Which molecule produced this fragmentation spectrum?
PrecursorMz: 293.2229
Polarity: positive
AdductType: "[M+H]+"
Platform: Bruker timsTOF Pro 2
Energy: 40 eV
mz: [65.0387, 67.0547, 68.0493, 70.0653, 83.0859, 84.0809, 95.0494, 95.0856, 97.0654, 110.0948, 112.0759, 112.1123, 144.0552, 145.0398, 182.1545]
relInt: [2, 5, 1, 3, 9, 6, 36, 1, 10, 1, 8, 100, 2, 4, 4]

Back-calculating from [M+H]+, 293.2229 - 1.0073 yields a neutral mass of 292.2156 Da.
10 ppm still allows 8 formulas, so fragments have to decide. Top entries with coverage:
C10H28N8S -0.5 ppm, 65%
C17H28N2O2 +1.9 ppm, 96%
C14H29FN2O3 -2.0 ppm, 61%
C12H29ClN6 +4.8 ppm, 61%
C10H25FN8O +7.1 ppm, 75%
Top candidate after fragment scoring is C17H28N2O2 at +1.9 ppm with RDBE 5.
Fragment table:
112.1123 C7H14N+, loss of C10H15NO2
112.0759 C6H10NO+, loss of C11H19NO
97.0654 C6H9O+, loss of C11H20N2O
95.0494 C6H7O+, loss of C11H22N2O
84.0809 C5H10N+, loss of C12H19NO2; tetrahydropyridinium (piperidine type)
83.0859 C6H11+, loss of C11H18N2O2
67.0547 C5H7+, loss of C12H22N2O2
Possible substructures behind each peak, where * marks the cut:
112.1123 *C1CCN(*)CC1CC
112.0759 *NCc1occc1C
97.0654 *Cc1occc1C
95.0494 *Cc1occc1C
Confirmed: CCC1CN(C(=O)C(C)C)CCC1NCc1occc1C (C17H28N2O2).
